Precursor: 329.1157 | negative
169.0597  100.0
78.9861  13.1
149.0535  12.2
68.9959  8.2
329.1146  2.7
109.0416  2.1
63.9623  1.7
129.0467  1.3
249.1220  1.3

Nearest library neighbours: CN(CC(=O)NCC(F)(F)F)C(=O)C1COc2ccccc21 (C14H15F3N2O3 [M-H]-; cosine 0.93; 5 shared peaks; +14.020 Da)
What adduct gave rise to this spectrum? [M-H]-
Formula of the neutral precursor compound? C12H21F3N2O3S
Main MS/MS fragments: 169.0597 C5H8F3N2O-; 149.0535 C5H7F2N2O-; 78.9861 CH3O2S-
Structural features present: amide, sulfone, tertiary amine, trifluoromethyl
Q: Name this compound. 2-[(2-methanesulfonylcyclohexyl)(methyl)amino]-N-(2,2,2-trifluoroethyl)acetamide
Best-matching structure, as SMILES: CN(CC(=O)NCC(F)(F)F)C1CCCCC1S(C)(=O)=O
Instrument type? Bruker timsTOF Pro 2
Energy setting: 20/40/60 eV combined
CCS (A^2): 167.2
